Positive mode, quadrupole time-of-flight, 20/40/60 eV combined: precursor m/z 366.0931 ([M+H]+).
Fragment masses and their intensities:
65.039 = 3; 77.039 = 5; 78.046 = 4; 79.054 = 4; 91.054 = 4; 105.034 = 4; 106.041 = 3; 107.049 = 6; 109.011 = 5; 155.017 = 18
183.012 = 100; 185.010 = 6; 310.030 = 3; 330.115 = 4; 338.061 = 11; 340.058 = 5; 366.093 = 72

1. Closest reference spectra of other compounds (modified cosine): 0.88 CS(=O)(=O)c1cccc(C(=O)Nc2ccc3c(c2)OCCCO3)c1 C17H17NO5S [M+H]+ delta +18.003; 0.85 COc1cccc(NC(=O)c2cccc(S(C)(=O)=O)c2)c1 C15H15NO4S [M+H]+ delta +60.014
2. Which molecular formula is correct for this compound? C18H20ClNO3S
3. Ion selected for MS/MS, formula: C18H21ClNO3S+
4. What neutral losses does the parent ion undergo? C2H4 (ethylene) to 338.061
5. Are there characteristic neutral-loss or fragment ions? 105.034 = benzoyl, 91.054 = benzyl/tropylium, 77.039 = phenyl
6. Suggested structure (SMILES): CCc1c(Cl)ccc(CC)c1NC(=O)c1cccc(S(C)(=O)=O)c1
